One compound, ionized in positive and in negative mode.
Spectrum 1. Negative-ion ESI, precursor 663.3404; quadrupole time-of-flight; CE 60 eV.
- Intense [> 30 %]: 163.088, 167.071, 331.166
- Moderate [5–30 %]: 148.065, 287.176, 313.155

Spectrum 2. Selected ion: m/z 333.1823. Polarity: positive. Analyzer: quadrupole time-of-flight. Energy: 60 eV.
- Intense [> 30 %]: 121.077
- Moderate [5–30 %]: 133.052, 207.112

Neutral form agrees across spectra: 332.1738 from 663.3404 as [2M-H]-; 332.1750 from 333.1823 as [M+H]+.
FORMULA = C18H24N2O4
FRAGMENTS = from the [M+H]+ precursor, 207.112 C11H15N2O2+; 133.052 C8H7NO+; 121.077 C7H9N2+
SMILES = CC(=O)N(C)c1ccc(NC(=O)CC2(C(=O)O)CCCCC2)cc1
